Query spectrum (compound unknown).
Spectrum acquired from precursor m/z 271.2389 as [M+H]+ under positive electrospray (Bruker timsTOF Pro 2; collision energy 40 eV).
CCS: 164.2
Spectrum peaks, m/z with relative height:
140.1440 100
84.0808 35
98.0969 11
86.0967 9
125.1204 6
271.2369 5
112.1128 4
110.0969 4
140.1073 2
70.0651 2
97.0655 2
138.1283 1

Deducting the [M+H]+ adduct from the precursor gives 271.2389 - 1.0073 = 270.2316 Da.
Unambiguously C15H30N2O2: the only formula within 10 ppm (+3.3 ppm, RDBE 2).
Fragment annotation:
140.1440 C9H18N+, loss of C6H13NO2
125.1204 C8H15N+, loss of C7H16NO2
98.0969 C6H12N+, loss of C9H19NO2
86.0967 C5H12N+, loss of C10H19NO2
84.0808 C5H10N+, loss of C10H21NO2; tetrahydropyridinium (piperidine type)
These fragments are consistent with 4-({[1-(2-methylpropyl)piperidin-4-yl]amino}methyl)oxan-4-ol, C15H30N2O2 (CC(C)CN1CCC(NCC2(O)CCOCC2)CC1).
